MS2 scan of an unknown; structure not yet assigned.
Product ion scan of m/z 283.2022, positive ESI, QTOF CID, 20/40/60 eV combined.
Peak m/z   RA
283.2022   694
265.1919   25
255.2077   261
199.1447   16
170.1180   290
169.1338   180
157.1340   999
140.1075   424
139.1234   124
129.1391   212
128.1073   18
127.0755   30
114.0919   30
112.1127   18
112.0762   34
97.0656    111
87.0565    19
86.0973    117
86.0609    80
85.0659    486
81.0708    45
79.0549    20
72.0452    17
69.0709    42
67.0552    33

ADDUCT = [M+H]+
FORMULA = C15H26N2O3
GROUPS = amide; lactam; piperazine
SMILES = CCCC1(C)C(=O)NCCN1C(=O)CC1CCCCO1
